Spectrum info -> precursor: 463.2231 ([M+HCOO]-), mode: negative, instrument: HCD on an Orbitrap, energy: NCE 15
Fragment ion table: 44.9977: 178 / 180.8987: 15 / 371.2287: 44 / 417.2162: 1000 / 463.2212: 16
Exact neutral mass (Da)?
418.2250
Elemental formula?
C18H34N4O5S
Detected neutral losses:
CH2O2 (formic acid from the adduct) to 417.2162
Assign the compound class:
Biotin and derivatives
Can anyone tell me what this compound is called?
Biotin-PEG3-Amine
Structural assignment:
NCCOCCOCCOCCNC(=O)CCCCC1SCC2NC(=O)NC21
